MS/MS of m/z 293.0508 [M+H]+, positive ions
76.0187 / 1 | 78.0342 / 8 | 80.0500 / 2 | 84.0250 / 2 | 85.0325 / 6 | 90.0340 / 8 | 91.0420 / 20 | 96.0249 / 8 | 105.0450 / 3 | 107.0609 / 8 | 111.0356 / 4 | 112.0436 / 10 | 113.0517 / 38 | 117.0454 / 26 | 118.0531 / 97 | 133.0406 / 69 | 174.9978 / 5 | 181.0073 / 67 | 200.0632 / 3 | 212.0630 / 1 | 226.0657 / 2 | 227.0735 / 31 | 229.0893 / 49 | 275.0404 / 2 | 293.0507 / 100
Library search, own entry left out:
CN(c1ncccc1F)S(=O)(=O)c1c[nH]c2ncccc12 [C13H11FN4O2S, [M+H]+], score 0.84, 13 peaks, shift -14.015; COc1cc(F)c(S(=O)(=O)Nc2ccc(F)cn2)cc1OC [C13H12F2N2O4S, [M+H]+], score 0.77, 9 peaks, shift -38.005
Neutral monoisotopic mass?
292.0430
Chemical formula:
C12H9FN4O2S
Peak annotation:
181.0073 C7H5N2O2S+; 118.0531 C7H6N2+; 113.0517 C5H6FN2+
Candidate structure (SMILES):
O=S(=O)(Nc1ccc(F)cn1)c1c[nH]c2ncccc12
MS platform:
Bruker timsTOF Pro 2
Collision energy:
stepped 20/40/60 eV
CCS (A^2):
163.8
